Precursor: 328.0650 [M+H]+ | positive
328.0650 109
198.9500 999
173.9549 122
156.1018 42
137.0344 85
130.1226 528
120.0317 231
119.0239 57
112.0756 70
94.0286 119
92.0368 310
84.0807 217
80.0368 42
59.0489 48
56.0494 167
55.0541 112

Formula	C13H18BrN3O2
Fragments	198.9500 C6H4BrN2O+; 130.1226 C7H16NO+; 92.0368 C5H4N2+
Smiles	CCOCC1CCN(C(=O)Nc2ccncc2Br)C1
Instrument	Orbitrap ID-X, MSn scans merged into one pseudo-MS2
Collision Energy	NCE 20/30/40/60 merged
